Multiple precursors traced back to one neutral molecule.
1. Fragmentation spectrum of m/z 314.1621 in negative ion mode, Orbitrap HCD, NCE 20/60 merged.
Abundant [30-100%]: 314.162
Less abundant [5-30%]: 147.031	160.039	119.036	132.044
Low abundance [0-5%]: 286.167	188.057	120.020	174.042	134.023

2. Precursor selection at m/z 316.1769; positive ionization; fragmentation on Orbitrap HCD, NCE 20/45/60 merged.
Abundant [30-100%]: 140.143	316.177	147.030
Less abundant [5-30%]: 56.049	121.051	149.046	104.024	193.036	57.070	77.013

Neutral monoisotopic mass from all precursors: 315.1694 from 314.1621 as [M-H]-; 315.1696 from 316.1769 as [M+H]+.
Formula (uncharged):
C16H21N5O2
Main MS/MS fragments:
from the [M+H]+ precursor, 149.046 C6H5N4O+; 147.030 C6H3N4O+; 140.143 C9H18N+; 121.051 C5H5N4+; 56.049 C3H6N+
Which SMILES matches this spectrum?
n1c(C(=O)N2CCC(C(C)(C)C)CC2)c(=O)[nH]c2ncncc12
